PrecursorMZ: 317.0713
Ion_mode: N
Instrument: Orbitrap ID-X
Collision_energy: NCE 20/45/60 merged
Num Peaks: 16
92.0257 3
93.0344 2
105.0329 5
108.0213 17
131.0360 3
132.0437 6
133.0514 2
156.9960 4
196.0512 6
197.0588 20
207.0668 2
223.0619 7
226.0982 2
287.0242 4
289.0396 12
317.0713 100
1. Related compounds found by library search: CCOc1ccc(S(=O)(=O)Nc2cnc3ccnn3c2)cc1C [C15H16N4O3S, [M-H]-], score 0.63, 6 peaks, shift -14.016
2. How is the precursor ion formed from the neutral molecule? [M-H]-
3. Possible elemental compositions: C14H14N4O3S (-0.3 ppm), C14H11F5N2O (-1.8 ppm), C14H12ClFN6 (-3.2 ppm), C8H20Cl2N6OS (-3.3 ppm), C9H14F4N4O2S (+3.8 ppm); 37 CHNOPSFCl formulas within 5 ppm
4. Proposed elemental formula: C14H14N4O3S
5. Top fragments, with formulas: 289.0396 C12H9N4O3S-, 287.0242 C12H7N4O3S-, 132.0437 C6H4N4-
6. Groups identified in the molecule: sulfonamide; benzene ring; pyrazole; pyrimidine
7. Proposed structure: CCOc1ccccc1S(=O)(=O)Nc1cnc2ccnn2c1
